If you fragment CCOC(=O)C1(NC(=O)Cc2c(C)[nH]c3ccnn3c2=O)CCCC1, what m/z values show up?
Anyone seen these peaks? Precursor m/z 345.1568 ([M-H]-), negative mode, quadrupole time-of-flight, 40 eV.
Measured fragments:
- 106.066 2 C7H8N-
- 128.072 8 C6H10NO2-
- 132.046 9 C8H6NO-
- 132.057 2 C7H6N3-
- 134.062 3 C8H8NO-
- 160.052 70 C8H6N3O-
- 162.067 16 C8H8N3O-
- 186.055 5
- 187.039 3
- 187.063 4 C9H7N4O-
- 188.047 100 C9H6N3O2-
- 204.065 7
- 255.125 5 C14H15N4O-
- 256.109 5 C14H14N3O2-
- 345.156 11 C17H21N4O4-
